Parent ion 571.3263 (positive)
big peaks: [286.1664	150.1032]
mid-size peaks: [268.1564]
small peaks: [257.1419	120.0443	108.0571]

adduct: [2M+H]+
formula: C15H19N5O
smiles: Cc1cncc(C(=O)NCCc2nnc3n2CCCC3)c1
instrument: Bruker timsTOF Pro 2
collision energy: 60 eV
ccs: 225.1
